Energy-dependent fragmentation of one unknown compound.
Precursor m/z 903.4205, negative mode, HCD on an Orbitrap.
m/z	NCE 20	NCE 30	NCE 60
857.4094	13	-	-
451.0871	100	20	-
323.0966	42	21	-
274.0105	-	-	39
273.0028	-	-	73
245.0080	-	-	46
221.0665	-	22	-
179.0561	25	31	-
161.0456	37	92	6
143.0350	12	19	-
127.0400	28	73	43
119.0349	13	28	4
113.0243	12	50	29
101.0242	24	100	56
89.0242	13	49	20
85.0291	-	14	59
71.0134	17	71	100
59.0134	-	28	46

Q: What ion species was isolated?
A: [M+HCOO]-
Q: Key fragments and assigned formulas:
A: 323.0966 C12H19O10-; 221.0665 C8H13O7-; 179.0561 C6H11O6-; 161.0456 C6H9O5-; 143.0350 C6H7O4-; 127.0400 C6H7O3-; 119.0349 C4H7O4-; 113.0243 C5H5O3-
Q: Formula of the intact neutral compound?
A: C42H66O18
Q: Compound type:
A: Steroid lactones
Q: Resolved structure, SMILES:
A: COC1CC(OC2CCC3(C)C(CCC4C3CCC3(C)C(C5=CC(=O)OC5)C(O)CC43O)C2)OC(C)C1OC1OC(COC2OC(CO)C(O)C(O)C2O)C(O)C(O)C1O
